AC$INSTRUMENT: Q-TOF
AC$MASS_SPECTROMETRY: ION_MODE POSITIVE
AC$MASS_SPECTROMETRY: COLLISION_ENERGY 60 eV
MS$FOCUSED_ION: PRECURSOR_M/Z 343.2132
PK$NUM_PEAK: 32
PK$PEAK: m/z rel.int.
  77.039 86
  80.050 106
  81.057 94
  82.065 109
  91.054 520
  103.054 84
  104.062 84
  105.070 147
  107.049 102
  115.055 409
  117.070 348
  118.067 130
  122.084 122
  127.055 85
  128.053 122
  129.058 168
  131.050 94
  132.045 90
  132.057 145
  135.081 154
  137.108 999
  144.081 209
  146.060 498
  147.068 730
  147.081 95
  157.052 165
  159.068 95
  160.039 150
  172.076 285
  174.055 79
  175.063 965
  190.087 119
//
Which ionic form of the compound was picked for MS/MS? [M+H]+. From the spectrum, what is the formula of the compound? C19H26N4O2. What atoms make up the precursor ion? C19H27N4O2+. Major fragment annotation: 172.076 C11H10NO+; 146.060 C9H8NO+; 144.081 C10H10N+; 137.108 C8H13N2+; 129.058 C9H7N+; 117.070 C9H9+; 115.055 C9H7+; 91.054 C7H7+. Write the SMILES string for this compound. c1(CCNC(=O)N2CCc3c(cccc3OC)C2)c(C)nn(C)c1C.
